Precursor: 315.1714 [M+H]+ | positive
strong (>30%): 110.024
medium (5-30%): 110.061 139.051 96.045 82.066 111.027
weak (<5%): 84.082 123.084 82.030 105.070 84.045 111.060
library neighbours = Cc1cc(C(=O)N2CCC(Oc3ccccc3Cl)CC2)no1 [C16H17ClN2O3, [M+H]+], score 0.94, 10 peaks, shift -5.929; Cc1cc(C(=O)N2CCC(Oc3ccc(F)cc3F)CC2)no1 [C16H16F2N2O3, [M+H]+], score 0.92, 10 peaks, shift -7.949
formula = C18H22N2O3
diagnostic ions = 84.082 = tetrahydropyridinium (piperidine type)
smiles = Cc1ccc(C)c(OC2CCN(C(=O)c3cc(C)on3)CC2)c1
instrument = Bruker timsTOF Pro 2
collision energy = 40 eV
ccs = 180.8
